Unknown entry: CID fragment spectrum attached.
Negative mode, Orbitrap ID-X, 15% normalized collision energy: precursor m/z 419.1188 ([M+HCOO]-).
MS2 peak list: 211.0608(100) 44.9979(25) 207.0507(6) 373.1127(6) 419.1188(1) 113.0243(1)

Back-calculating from [M+HCOO]-, 419.1188 - 44.9982 yields a neutral mass of 374.1206 Da.
61 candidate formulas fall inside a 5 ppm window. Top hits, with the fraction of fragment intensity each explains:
C15H17F3N4O4 +1.1 ppm, 100%
C13H14N10O4 +1.7 ppm, 100%
C17H23FO6S +1.8 ppm, 100%
C16H22O10 -1.9 ppm, 100%
C12H18F4N4O5 -2.0 ppm, 100%
Rather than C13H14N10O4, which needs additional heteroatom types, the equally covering C16H22O10 is selected (-1.9 ppm, RDBE 6).
Explained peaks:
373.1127 C16H21O10-, loss of formic acid from the adduct (CH2O2)
211.0608 C10H11O5-, loss of C7H12O7
207.0507 C7H11O7-, loss of C10H12O5
44.9979 CHO2-, loss of C16H22O10
Substructures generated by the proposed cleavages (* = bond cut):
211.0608 *OC(=O)c1cc(OC)c(OC)c(OC)c1
207.0507 *C(=O)OC1OC(CO)C(O)C(O)C1O
The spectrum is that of C16H22O10, C16H22O10, SMILES COc1cc(C(=O)OC2OC(CO)C(O)C(O)C2O)cc(OC)c1OC.
Class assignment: Phenylpropanoids and polyketides > Tannins > Hydrolyzable tannins
